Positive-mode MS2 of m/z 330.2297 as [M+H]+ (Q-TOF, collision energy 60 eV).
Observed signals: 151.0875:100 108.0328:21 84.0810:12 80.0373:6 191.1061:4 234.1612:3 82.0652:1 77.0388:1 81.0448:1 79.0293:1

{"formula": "C18H27N5O", "groups": "amide; pyrrolidine; pyrazole", "smiles": "C1CCN(C(=O)c2cc(CC(C)C)n[nH]2)C1Cn1nc(C)cc1C"}
